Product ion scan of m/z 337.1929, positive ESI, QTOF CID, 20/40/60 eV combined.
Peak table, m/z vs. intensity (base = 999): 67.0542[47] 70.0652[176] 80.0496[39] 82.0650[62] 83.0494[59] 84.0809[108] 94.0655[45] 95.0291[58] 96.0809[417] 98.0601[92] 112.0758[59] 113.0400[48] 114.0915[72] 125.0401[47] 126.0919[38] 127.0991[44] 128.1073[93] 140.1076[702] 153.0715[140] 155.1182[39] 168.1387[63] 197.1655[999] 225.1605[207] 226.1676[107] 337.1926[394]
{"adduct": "[M+H]+", "neutral_mass": "336.1849", "precursor_ion": "C18H26FN2O3+", "fragments": "197.1655 C11H21N2O+; 140.1076 C8H14NO+; 96.0809 C6H10N+", "formula": "C18H25FN2O3", "rdbe": "7", "groups": "amide; secondary amine; benzene ring; aryl fluoride", "smiles": "CC(C)(Oc1ccc(F)cc1)C(=O)N1CC(NC2CCOCC2)C1"}
